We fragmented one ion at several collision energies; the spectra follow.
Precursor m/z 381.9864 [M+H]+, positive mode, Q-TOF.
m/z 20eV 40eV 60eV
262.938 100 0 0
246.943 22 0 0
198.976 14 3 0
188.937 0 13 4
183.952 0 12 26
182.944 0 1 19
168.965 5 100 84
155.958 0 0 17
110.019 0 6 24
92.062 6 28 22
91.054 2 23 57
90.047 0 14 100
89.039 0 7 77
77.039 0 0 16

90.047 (C7H6+) becomes the base peak at high energy, while 262.938 (C8H8BrO3S+) holds that role at low energy.
{"fragments": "262.938 C8H8BrO3S+, 246.943 C8H8BrO2S+, 198.976 C8H8BrO+, 188.937 C6H6BrS+, 182.944 C7H4BrO+, 168.965 C7H6Br+, 155.958 C6H5Br+, 92.062 C7H8+", "formula": "C14H12BrN3O3S", "smiles": "COc1cc(C)c(Br)cc1S(=O)(=O)n1nnc2ccccc21"}
